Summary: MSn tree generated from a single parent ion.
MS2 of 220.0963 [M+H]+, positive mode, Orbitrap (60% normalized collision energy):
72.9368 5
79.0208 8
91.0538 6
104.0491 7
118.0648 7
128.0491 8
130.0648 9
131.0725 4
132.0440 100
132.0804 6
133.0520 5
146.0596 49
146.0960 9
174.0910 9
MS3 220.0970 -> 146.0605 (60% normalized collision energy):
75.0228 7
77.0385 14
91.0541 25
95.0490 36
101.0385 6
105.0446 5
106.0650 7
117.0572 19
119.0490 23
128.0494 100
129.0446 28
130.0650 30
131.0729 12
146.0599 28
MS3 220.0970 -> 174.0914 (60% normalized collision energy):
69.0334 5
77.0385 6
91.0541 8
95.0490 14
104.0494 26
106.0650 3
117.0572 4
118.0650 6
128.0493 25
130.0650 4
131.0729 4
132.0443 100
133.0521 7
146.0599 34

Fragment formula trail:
C12H14NO3+ -(C3H6O2)-> C9H8NO+
C12H14NO3+ -(CH2O2)-> C11H12NO+
FORMULA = C12H13NO3
SMILES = O=C(O)CCC1Cc2ccccc2NC1=O
NAME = 3-(2-oxo-1,2,3,4-tetrahydroquinolin-3-yl)propanoic acid
